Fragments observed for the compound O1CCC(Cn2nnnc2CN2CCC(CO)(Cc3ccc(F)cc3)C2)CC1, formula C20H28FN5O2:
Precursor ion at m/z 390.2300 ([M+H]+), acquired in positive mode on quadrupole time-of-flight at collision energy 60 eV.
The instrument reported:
84.081	3 [C5H10N+]
96.081	7 [C6H10N+]
109.045	100 [C7H6F+]
112.076	4 [C6H10NO+]
113.084	5 [C4H9N4+]
115.055	4 [C9H7+]
123.061	4 [C8H8F+]
133.045	8 [C9H6F+]
135.061	22 [C9H8F+]
145.045	3 [C10H6F+]
146.053	45 [C10H7F+]
149.077	13 [C10H10F+]
159.061	4 [C11H8F+]
161.077	30 [C11H10F+]
177.071	8 [C11H10FO+]
222.129	11 [C13H17FNO+]
CCS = 199.2
